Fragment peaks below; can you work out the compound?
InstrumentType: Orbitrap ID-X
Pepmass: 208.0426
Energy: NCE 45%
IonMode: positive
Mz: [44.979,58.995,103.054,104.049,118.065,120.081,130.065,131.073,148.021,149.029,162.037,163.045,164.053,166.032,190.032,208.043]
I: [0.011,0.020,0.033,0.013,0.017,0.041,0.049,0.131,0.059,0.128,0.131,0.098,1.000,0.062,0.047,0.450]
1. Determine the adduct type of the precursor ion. [M+H]+
2. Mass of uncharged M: 207.0354
3. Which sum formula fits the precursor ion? C10H10NO2S+
4. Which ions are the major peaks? 190.032 C10H8NOS+, 166.032 C8H8NOS+, 164.053 C9H10NS+, 163.045 C9H9NS+, 162.037 C9H8NS+, 149.029 C8H7NS+, 148.021 C8H6NS+
5. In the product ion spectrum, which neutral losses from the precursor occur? H2O (water) to 190.032, CO2 (carbon dioxide) to 164.053, CH2O2 (formic acid (or H2O + CO)) to 162.037
6. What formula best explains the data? C10H9NO2S
7. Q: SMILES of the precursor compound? Cc1ccc2c(C)c(C(=O)O)sc2n1
